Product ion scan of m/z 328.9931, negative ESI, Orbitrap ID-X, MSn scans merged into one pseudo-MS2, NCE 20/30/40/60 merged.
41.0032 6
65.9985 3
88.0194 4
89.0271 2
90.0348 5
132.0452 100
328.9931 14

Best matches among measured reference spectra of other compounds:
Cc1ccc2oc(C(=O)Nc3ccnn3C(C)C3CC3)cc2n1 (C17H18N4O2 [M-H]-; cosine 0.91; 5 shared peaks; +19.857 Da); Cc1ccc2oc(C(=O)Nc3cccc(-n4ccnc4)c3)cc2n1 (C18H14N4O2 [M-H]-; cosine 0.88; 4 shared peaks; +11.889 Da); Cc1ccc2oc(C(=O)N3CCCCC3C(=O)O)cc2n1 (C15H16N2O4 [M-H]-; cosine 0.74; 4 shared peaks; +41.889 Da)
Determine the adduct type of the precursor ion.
[M-H]-
What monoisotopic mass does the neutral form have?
330.0004
Identify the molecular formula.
C15H11BrN2O2
Assign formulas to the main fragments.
132.0452 C8H6NO-, 90.0348 C6H4N-, 88.0194 C6H2N-
Anyone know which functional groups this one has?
amide, benzene ring, pyridine, furan, aryl bromide
What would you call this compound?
N-(3-bromophenyl)-5-methylfuro[3,2-b]pyridine-2-carboxamide
Canonical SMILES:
Cc1ccc2oc(C(=O)Nc3cccc(Br)c3)cc2n1
